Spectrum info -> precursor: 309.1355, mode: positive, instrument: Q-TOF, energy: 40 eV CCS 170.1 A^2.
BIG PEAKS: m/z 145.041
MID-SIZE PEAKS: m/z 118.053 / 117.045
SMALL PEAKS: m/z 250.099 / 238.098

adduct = [M+H]+
neutral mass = 308.1273
precursor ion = C17H17N4O2+
fragments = 145.041 C8H5N2O+, 118.053 C7H6N2+, 117.045 C7H5N2+
formula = C17H16N4O2
rdbe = 12
groups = amide; benzene ring; pyridine; imidazole
smiles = c1cc(C(=O)Nc2ccc(CNC(C)=O)cc2)cn2ccnc12
